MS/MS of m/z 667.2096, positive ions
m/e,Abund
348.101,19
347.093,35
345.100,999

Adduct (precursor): [2M+Na]+
Give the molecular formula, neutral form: C14H18N4O3S
What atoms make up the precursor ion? C28H36N8NaO6S2+
Instrument: Bruker timsTOF Pro 2
Which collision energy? 20 eV
Collision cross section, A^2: 238.2
